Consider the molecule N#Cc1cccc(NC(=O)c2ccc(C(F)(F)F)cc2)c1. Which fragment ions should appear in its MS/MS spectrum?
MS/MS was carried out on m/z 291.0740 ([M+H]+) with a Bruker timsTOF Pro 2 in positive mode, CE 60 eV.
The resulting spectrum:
mass_to_charge: [145.0263,95.0296,125.0202,173.0254]
relInt: [100,11,7,6]
annotation: ["C7H4F3+",null,"C7H3F2+",null]
Collision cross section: 169.3
